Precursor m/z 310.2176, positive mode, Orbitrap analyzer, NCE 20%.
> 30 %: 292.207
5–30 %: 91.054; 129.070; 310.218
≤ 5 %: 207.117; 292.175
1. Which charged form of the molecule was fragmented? [M+H]+
2. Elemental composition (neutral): C21H27NO
3. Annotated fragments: 292.207 C21H26N+, 207.117 C16H15+, 129.070 C10H9+, 91.054 C7H7+
4. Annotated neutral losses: H2O (water) to 292.207
5. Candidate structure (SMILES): C1CCCCN1CCCC(O)(c1ccccc1)c1ccccc1
6. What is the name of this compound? Diphenidol
